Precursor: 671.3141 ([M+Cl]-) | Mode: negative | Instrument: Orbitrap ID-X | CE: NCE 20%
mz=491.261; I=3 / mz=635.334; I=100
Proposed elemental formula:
C38H40N10
Structure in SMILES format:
Cc1ccc2nc(CN(CCN(Cc3nc4ccc(C)cc4[nH]3)Cc3nc4ccc(C)cc4[nH]3)Cc3nc4ccc(C)cc4[nH]3)[nH]c2c1
